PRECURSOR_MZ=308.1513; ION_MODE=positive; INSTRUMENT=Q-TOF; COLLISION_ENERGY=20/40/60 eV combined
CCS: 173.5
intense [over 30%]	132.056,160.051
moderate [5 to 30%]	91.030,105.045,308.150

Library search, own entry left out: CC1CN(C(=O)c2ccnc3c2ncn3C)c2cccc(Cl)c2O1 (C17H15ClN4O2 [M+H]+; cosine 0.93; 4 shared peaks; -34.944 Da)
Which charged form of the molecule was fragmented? [M+H]+
Molecular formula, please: C17H17N5O
Write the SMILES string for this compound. c1cccc(CN(C(=O)c2cnc3c(c2)ncn3C)C2CC2)n1
Exam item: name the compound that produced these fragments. N-cyclopropyl-3-methyl-N-[(pyridin-2-yl)methyl]-3H-imidazo[4,5-b]pyridine-6-carboxamide
